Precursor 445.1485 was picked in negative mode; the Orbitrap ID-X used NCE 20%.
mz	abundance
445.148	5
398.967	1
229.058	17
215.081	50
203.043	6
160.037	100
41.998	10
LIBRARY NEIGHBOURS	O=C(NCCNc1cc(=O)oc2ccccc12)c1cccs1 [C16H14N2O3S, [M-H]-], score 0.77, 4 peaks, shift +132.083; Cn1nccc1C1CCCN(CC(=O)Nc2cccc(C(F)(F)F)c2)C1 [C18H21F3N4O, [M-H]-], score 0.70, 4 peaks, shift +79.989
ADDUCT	[M-H]-
FORMULA	C22H21F3N4O3
FRAGMENTS	215.081 C10H10F3N2-; 41.998 CNO-
DIAGNOSTIC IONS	41.998 = cyanate
SMILES	CCOc1ccc(-c2ccc(=O)n(CCNC(=O)Nc3ccc(C(F)(F)F)cc3)n2)cc1
